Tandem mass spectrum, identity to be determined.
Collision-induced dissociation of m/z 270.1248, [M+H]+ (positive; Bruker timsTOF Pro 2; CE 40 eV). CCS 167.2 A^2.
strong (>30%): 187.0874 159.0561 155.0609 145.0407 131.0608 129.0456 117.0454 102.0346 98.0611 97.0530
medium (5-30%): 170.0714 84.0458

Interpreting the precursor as [M+H]+ gives M = 270.1248 - 1.0073, i.e. 269.1175 Da.
Tolerance 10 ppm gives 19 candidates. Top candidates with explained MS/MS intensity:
C13H20NO3P -2.1 ppm, 82%
C15H15N3O2 +4.1 ppm, 100%
C7H19N5O4S +6.5 ppm, 81%
C8H12FN9O +9.8 ppm, 100%
Rather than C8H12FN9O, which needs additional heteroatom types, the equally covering C15H15N3O2 is selected (+4.1 ppm, RDBE 10).
Consistent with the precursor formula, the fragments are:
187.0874 C11H11N2O+, loss of C4H5NO
159.0561 C9H7N2O+, loss of C6H9NO
155.0609 C10H7N2+, loss of C5H9NO2
145.0407 C8H5N2O+, loss of C7H11NO
131.0608 C8H7N2+, loss of C7H9NO2
129.0456 C8H5N2+, loss of C7H11NO2
117.0454 C7H5N2+, loss of C8H11NO2
102.0346 C7H4N+, loss of C8H12N2O2
98.0611 C5H8NO+, loss of C10H8N2O
Possible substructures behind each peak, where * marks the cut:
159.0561 *CN(C(*)=O)c1ccc(C#N)cc1
145.0407 *C(=O)N(*)c1ccc(C#N)cc1
131.0608 *CN(*)c1ccc(C#N)cc1
129.0456 *CN(*)c1ccc(C#N)cc1
So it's CCN(C(=O)c1oc(C)nc1C)c1ccc(C#N)cc1, which fits C15H15N3O2.
